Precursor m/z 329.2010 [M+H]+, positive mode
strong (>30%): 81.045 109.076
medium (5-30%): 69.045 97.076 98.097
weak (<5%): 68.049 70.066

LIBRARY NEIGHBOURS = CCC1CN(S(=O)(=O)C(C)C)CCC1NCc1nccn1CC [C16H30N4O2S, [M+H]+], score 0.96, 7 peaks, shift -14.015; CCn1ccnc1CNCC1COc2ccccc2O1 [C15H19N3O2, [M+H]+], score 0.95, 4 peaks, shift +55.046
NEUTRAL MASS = 328.1933
FORMULA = C15H28N4O2S
SMILES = CCn1ccnc1CNC1CCN(S(=O)(=O)C(C)C)CC1C
INSTRUMENT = Bruker timsTOF Pro 2
COLLISION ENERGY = 60 eV
CCS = 173.0
